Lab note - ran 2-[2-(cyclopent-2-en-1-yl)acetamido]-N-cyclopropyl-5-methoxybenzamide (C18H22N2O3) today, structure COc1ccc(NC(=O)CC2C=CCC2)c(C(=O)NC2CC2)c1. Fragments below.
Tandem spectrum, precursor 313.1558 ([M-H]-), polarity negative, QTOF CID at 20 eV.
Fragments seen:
mz,intensity,formula
161.036,3,C8H5N2O2-
190.075,14,C10H10N2O2-
205.098,100,C11H13N2O2-
280.122,3,C17H16N2O2-
295.146,6,C18H19N2O2-
298.132,7,C17H18N2O3-
313.156,65,C18H21N2O3-
